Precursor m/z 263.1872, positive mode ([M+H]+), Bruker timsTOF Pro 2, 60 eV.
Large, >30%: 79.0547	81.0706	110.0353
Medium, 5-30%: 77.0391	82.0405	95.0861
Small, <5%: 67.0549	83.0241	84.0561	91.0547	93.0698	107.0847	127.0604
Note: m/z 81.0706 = C6H9+. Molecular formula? C14H22N4O. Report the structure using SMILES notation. CC1(C)C2CCC1(C)C(NC(=O)Nc1cn[nH]c1)C2. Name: 1-(1H-pyrazol-4-yl)-3-{1,7,7-trimethylbicyclo[2.2.1]heptan-2-yl}urea.
